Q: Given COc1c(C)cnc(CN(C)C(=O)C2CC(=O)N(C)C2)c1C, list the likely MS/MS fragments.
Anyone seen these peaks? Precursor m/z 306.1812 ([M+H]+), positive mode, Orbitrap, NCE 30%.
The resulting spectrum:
98.0598 | 3 "C5H8NO+"
120.0806 | 29 "C8H10N+"
150.0912 | 91 "C9H12NO+"
168.1018 | 100
181.1334 | 72 "C10H17N2O+"
235.1440 | 4 "C13H19N2O2+"
263.1386 | 9 "C14H19N2O3+"
306.1810 | 41 "C16H24N3O3+"
